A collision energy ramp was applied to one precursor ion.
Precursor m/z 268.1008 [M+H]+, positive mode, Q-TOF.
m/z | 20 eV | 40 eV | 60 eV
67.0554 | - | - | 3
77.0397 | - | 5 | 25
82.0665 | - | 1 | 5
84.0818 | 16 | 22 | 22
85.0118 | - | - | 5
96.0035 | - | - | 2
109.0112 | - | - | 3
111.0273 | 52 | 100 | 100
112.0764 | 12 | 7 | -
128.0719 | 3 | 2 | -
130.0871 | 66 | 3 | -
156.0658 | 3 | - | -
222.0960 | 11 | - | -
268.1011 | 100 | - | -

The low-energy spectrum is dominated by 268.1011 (C13H18NO3S+), the high-energy spectrum by 111.0273 (C6H7S+).
Identify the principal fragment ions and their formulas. 222.0960 C12H16NOS+, 130.0871 C6H12NO2+, 112.0764 C6H10NO+, 111.0273 C6H7S+, 84.0818 C5H10N+, 77.0397 C6H5+. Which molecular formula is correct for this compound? C13H17NO3S. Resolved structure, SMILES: CC(C(=O)N1CCC(C)(C(=O)O)C1)c1cccs1.
